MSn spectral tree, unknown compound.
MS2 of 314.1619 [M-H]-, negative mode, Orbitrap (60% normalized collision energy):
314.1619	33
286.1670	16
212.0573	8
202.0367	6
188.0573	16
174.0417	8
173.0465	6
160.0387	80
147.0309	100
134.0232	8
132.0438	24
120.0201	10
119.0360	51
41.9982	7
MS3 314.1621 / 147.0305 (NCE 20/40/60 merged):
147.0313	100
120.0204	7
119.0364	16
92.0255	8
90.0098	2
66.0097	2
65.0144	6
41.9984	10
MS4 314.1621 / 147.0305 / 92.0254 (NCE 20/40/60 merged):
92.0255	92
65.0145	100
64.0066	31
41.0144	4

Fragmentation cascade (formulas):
C16H20N5O2-, minus C10H17NO gives C6H3N4O-, minus C2HNO gives C4H2N3-
{"formula": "C16H21N5O2", "smiles": "CC(C)(C)C1CCN(C(=O)c2nc3cncnc3[nH]c2=O)CC1"}
